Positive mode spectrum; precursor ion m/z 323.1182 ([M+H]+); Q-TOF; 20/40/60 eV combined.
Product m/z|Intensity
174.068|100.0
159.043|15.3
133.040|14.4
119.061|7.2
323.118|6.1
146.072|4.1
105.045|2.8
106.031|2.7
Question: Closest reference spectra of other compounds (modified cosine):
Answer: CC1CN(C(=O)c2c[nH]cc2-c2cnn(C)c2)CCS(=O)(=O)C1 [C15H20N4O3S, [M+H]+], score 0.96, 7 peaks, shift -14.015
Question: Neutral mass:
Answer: 322.1100
Question: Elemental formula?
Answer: C14H18N4O3S
Question: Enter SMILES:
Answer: O=S1(=O)CCN(C(=O)c2c[nH]cc2-c2cnn(C)c2)CC1C
